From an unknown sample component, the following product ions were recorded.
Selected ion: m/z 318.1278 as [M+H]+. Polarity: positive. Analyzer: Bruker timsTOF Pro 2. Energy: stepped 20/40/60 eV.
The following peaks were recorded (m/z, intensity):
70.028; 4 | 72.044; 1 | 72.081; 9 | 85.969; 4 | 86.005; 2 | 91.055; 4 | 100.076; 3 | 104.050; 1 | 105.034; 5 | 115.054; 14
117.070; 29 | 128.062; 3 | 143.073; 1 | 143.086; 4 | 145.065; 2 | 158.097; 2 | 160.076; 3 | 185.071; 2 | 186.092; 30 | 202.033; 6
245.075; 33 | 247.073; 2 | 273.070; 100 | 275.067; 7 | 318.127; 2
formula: C16H19N3O2S
smiles: Cc1c(-c2ccccc2)[nH]c(SC(C)C(=O)N(C)C)nc1=O
